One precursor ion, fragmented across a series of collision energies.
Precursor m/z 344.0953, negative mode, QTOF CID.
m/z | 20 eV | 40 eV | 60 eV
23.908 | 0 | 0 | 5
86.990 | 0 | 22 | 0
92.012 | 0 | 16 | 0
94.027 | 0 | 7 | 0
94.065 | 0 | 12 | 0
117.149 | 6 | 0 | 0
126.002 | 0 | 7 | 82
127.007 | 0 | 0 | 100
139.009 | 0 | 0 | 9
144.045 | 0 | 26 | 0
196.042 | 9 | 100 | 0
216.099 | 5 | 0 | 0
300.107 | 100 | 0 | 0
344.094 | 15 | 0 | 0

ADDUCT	[M-H]-
FRAGMENTS	300.107 C17H18NO2S-, 196.042 C9H10NO2S-, 126.002 C5H4NOS-, 94.065 C6H8N-
FORMULA	C18H19NO4S
SMILES	O=C(O)c1csc(C(=O)NCC2(CO)CCC2c2ccccc2)c1
NAME	rac-5-({[(1R,2R)-1-(hydroxymethyl)-2-phenylcyclobutyl]methyl}carbamoyl)thiophene-3-carboxylic acid
